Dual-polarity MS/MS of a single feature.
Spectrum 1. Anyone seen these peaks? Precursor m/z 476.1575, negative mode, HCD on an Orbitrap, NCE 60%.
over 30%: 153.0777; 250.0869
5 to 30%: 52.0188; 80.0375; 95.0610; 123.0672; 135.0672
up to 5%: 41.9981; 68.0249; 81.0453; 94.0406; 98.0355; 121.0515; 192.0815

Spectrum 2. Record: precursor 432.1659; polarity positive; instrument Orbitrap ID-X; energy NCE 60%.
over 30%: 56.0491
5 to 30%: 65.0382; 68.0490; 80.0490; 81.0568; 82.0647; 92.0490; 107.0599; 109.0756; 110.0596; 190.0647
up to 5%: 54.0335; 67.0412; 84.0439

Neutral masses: 431.1593 from 476.1575 as [M+HCOO]-, 431.1586 from 432.1659 as [M+H]+.
FORMULA: C23H21N5O4
FRAGMENTS: from the [M+H]+ precursor, 190.0647 C14H8N+; 107.0599 C6H7N2+; 92.0490 C6H6N+; 68.0490 C4H6N+; 56.0491 C3H6N+
SMILES: COC(=O)c1cccc(C#Cc2cccc(NC(=O)N3CCn4nnc(CO)c4C3)c2)c1
